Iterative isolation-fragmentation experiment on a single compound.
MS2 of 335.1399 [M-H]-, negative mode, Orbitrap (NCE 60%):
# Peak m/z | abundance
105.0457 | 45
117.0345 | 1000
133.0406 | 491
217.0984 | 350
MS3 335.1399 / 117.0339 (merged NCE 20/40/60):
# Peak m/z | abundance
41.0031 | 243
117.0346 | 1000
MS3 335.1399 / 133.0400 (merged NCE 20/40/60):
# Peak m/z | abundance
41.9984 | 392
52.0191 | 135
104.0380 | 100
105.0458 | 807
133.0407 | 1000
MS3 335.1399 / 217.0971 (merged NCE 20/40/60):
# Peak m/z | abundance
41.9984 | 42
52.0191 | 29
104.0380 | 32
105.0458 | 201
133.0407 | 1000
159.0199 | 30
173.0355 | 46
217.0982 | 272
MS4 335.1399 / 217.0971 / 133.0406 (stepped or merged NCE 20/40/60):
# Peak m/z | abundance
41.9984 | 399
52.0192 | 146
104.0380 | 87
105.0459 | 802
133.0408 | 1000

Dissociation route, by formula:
C20H19N2O3-, minus C12H14N2O2 gives C8H5O-
C20H19N2O3-, minus C13H14O2 gives C7H5N2O-
C20H19N2O3-, minus C8H6O gives C12H13N2O2-, minus C5H8O gives C7H5N2O-
FORMULA: C20H20N2O3
SMILES: CC(C)CC(=O)Nc1ccc(NC(=O)c2cc3ccccc3o2)cc1
